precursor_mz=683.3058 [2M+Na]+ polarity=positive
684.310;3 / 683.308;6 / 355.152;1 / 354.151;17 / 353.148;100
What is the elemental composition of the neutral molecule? C18H22N2O4
What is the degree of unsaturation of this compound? 9
Instrument: Bruker timsTOF Pro 2
Which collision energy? 20 eV
Collision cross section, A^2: 254.5
